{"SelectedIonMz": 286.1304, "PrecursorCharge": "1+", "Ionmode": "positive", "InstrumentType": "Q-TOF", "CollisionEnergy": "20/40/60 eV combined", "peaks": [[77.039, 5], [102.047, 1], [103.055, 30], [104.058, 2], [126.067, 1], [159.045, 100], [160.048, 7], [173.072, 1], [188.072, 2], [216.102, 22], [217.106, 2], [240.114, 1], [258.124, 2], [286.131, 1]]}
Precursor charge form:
[M+H]+
Candidate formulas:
C14H15N5O2 (+1.9 ppm), C14H23NOS2 (+3.6 ppm), C9H15F4N5O (+6.5 ppm); 21 CHNOPSFCl formulas within 10 ppm
Elemental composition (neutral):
C14H15N5O2
Any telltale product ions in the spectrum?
77.039 = phenyl
Write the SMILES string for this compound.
Cc1cccc2cc(C(=O)NCCCc3nn[nH]n3)oc12
